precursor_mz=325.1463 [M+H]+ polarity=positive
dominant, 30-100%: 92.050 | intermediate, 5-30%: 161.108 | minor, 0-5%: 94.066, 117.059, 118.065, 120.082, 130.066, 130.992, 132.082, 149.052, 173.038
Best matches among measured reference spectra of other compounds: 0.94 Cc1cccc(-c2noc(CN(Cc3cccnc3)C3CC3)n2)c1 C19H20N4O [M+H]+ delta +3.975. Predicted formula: C18H17FN4O. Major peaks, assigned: 161.108 C10H13N2+, 149.052 C8H6FN2+. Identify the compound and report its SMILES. c1ccc(CN(Cc2nc(-c3ccccc3F)no2)C2CC2)cn1. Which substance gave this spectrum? N-{[3-(2-fluorophenyl)-1,2,4-oxadiazol-5-yl]methyl}-N-[(pyridin-3-yl)methyl]cyclopropanamine. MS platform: Bruker timsTOF Pro 2. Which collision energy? 40 eV. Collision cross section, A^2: 172.6.
